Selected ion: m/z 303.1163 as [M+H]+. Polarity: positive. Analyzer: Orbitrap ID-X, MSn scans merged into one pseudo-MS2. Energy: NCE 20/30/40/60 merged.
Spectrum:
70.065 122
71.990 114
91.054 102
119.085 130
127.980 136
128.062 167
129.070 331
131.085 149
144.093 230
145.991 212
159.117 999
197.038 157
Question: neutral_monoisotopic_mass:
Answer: 302.1089
Question: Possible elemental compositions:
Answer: C16H18N2O2S (+0.4 ppm), C14H20FO4P (+2.3 ppm), C10H24Cl2N4S (-2.8 ppm), C11H13F3N6O (-4.2 ppm); 22 CHNOPSFCl formulas within 5 ppm
Question: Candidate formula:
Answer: C16H18N2O2S
Question: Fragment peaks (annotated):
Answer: 159.117 C12H15+; 144.093 C11H12+; 129.070 C10H9+
Question: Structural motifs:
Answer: amide, benzene ring, pyrrolidine, thiazole
Question: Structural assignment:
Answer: Cc1cccc(C2CCCN2C(=O)c2csc(=O)[nH]2)c1C
